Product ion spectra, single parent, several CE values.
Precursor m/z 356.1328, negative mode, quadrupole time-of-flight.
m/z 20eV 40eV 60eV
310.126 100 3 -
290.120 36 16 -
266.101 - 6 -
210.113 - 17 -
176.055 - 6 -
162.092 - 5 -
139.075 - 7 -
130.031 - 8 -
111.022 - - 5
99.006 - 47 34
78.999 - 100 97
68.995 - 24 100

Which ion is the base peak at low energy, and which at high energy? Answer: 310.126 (C13H19F3NO4-) and 68.995 (CF3-), respectively.
Adduct: [M+HCOO]-
Formula: C13H20F3NO4
Smiles: O=C(CCOCC(F)(F)F)NC1CC(O)C12CCOCC2
